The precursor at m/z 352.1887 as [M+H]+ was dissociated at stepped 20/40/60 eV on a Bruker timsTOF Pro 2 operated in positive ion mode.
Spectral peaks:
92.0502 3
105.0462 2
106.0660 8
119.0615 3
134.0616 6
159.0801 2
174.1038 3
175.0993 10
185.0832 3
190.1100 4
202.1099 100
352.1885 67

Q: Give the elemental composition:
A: C18H21N7O
Q: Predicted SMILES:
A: CCc1cncc(C(=O)N2Cc3c[nH]nc3C(c3nnc(CC)[nH]3)C2)c1
